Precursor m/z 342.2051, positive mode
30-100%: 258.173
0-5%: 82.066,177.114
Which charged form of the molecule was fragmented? [M+H]+
Neutral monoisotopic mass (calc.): 341.1964
Formula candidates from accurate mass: C15H28N5O2P (-0.7 ppm), C11H25F2N7O3 (-2.6 ppm), C12H29FN5O3P (-4.0 ppm), C17H23N7O (+4.1 ppm), C12H23F4N7 (+8.0 ppm); 29 CHNOPSFCl formulas within 10 ppm
What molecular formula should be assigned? C17H23N7O
Label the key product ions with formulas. 258.173 C14H20N5+
Propose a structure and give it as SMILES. CCc1nnc(N2CCN(C)C(c3nc(C)no3)C2)c(C#N)c1CC
MS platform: Bruker timsTOF Pro 2
Which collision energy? 20 eV
